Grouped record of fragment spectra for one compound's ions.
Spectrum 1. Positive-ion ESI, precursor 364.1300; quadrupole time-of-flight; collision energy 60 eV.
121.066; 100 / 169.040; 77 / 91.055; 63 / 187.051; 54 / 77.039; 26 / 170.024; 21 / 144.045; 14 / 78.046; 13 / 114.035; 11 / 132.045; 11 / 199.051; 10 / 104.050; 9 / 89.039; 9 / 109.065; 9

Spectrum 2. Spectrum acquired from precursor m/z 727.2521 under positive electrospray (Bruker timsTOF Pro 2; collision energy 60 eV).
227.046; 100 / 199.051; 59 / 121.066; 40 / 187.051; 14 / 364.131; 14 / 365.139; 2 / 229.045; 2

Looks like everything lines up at 363.1227 from 364.1300 as [M+H]+; 363.1224 from 727.2521 as [2M+H]+ neutral.
Based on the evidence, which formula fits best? C20H17N3O4. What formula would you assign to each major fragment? from the [M+H]+ precursor, 187.051 C10H7N2O2+; 169.040 C10H5N2O+; 121.066 C8H9O+; 91.055 C7H7+; 77.039 C6H5+. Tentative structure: COc1cccc(CNC(=O)Cn2cnc3c(oc4ccccc43)c2=O)c1.
